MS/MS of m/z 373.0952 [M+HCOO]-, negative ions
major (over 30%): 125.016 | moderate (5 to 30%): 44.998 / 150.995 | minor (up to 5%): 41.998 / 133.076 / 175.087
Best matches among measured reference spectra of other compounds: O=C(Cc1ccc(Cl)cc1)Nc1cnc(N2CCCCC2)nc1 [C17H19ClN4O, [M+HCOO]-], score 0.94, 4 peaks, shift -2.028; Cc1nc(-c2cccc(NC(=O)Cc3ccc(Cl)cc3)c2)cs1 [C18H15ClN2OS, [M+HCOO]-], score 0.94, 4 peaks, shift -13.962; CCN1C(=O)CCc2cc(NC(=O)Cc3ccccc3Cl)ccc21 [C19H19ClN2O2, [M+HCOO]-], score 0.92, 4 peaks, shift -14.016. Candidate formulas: C8H15ClF2N8O2 (-1.4 ppm), C9H13FN10OS (-2.6 ppm), C18H17ClN2O2 (-2.6 ppm), C11H13F5N4O2 (+3.4 ppm); 37 CHNOPSFCl formulas within 5 ppm. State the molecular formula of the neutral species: C18H17ClN2O2. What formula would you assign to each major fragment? 150.995 C8H4ClO-; 125.016 C7H6Cl-. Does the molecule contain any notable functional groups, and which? amide, benzene ring, aryl chloride. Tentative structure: c1cc(Cl)ccc1CC(=O)Nc1ccc2c(c1)N(C(C)=O)CC2. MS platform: Orbitrap ID-X. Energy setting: NCE 60%.
